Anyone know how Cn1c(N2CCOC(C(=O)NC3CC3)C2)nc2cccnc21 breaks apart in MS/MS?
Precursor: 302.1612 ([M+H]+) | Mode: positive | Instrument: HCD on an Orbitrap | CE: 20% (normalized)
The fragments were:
# intense (> 30 %)
302.1613
# moderate (5–30 %)
245.1034,217.1086,175.0980
